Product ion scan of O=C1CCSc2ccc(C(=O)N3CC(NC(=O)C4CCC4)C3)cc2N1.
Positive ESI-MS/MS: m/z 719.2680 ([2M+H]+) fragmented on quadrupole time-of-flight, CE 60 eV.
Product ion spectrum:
138.0917  10.4
156.1034  14.8
206.0278  100.0
223.0537  4.0
Ion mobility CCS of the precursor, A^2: 262.0
